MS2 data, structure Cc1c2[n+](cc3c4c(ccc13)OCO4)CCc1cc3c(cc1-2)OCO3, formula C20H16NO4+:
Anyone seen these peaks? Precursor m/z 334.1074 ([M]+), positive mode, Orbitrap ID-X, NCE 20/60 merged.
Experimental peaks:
     Mass    height
-------------------
  261.078       3.4
  263.094       3.9
  276.102       8.1
  291.089      11.6
  304.097       7.6
  306.112      15.9
  332.092       4.6
  334.107     100.0
